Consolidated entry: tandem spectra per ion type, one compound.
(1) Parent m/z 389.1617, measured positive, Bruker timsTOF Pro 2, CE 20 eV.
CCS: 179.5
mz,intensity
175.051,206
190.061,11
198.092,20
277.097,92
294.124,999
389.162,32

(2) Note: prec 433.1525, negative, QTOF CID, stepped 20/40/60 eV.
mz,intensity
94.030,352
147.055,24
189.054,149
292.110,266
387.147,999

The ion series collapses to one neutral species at 388.1544 from 389.1617 as [M+H]+; 388.1543 from 433.1525 as [M+HCOO]-.
Question: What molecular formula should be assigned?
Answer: C22H20N4O3
Question: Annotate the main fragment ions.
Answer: from the [M+HCOO]- precursor, 387.147 C22H19N4O3-, 292.110 C17H14N3O2-, 94.030 C5H4NO-
Question: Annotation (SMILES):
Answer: Cn1cc(C(=O)NCc2ccc(Cn3ccccc3=O)cc2)c(-c2ccoc2)n1
Question: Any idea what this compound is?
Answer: 3-(furan-3-yl)-1-methyl-N-({4-[(2-oxo-1,2-dihydropyridin-1-yl)methyl]phenyl}methyl)-1H-pyrazole-4-carboxamide
